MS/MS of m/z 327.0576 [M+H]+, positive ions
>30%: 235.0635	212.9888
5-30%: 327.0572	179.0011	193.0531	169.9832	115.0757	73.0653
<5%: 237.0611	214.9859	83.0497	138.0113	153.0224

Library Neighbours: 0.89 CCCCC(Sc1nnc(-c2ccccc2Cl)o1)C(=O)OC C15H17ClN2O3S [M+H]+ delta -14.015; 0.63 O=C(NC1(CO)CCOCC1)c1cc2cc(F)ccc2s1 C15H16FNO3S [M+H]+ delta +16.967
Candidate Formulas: C14H9F3N2O4 (-3.4 ppm), C14H15ClN2O3S (+3.5 ppm), C12H17ClFO5P (+5.2 ppm), C8H16F2O9S (+6.2 ppm), C17H11FN2O2S (-6.8 ppm); 106 CHNOPSFCl formulas within 10 ppm
Formula: C14H15ClN2O3S
Smiles: COC(=O)C(Sc1nnc(-c2ccccc2Cl)o1)C(C)C
Name: methyl 2-{[5-(2-chlorophenyl)-1,3,4-oxadiazol-2-yl]sulfanyl}-3-methylbutanoate
Instrument: Bruker timsTOF Pro 2
Collision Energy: 20 eV
Ccs: 171.5
